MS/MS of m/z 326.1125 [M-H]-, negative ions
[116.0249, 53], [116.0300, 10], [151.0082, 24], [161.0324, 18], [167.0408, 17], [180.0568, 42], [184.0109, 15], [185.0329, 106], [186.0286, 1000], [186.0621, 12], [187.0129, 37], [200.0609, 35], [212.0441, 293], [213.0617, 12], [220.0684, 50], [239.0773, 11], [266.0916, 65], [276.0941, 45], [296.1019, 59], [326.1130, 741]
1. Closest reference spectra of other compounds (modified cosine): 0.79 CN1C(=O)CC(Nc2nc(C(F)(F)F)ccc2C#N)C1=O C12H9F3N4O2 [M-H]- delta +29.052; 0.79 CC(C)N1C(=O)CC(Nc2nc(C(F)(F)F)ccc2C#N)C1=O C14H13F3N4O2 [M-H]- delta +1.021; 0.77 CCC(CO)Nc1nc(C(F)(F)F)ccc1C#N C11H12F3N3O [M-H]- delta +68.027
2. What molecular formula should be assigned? C15H16F3N3O2
3. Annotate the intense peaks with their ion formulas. 296.1019 C14H13F3N3O-, 266.0916 C13H11F3N3-, 212.0441 C9H5F3N3-, 186.0286 C7H3F3N3-, 185.0329 C8H4F3N2-
4. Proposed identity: 2-({2,6-dioxaspiro[4.5]decan-9-yl}amino)-6-(trifluoromethyl)pyridine-3-carbonitrile
5. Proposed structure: C(F)(F)(F)c1ccc(C#N)c(NC2CCOC3(CCOC3)C2)n1
6. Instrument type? Bruker timsTOF Pro 2
7. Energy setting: 40 eV
8. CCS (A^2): 170.7
